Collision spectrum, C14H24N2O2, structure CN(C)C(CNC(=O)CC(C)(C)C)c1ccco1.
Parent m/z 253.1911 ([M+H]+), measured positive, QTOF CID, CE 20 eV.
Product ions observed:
over 30%: 110.0602 [C6H8NO+] 208.1335 [C12H18NO2+] | 5 to 30%: 99.0808 [C6H11O+] | up to 5%: 253.1913 [C14H25N2O2+]
